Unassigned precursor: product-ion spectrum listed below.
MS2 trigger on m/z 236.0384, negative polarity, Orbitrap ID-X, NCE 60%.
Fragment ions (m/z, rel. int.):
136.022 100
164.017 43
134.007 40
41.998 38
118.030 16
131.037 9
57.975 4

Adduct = [M-H]-
Formula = C11H11NO3S
Smiles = O=C(O)CCN1C(=O)CSc2ccccc21
